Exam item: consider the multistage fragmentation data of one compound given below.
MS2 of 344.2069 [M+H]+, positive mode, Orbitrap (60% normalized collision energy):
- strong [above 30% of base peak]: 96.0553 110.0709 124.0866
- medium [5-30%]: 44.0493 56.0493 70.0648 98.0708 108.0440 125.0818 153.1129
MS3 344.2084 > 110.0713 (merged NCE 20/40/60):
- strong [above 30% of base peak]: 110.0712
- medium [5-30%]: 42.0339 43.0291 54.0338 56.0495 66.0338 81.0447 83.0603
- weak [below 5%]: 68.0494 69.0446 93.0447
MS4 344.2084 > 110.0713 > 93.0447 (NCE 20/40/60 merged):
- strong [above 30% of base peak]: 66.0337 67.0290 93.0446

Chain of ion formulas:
C18H26N5O2+ -(C13H18N2O2)-> C5H8N3+ -(H3N)-> C5H5N2+
Candidate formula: C18H25N5O2. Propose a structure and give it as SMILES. CCC(C)Oc1ccc(NC(=O)N2CCCn3nc(N)cc3C2)cc1.
